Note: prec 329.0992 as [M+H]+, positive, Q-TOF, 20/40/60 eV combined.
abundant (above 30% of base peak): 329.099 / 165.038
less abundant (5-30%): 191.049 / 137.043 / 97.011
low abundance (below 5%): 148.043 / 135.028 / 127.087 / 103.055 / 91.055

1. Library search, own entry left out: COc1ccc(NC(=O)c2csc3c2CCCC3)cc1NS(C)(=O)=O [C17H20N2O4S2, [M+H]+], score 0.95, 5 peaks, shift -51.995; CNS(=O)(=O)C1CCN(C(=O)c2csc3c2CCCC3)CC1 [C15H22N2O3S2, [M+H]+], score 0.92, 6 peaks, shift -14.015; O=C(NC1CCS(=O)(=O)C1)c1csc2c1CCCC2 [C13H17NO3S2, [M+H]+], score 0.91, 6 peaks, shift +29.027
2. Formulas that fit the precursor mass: C14H20N2O3S2 (+1.2 ppm), C11H21O9P (-1.2 ppm), C12H22FO5PS (+2.9 ppm), C12H17FN6S2 (-6.4 ppm); 77 CHNOPSFCl formulas within 10 ppm
3. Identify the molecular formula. C14H20N2O3S2
4. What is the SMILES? C1CN(C(=O)c2csc3c2CCCC3)CC1CS(N)(=O)=O
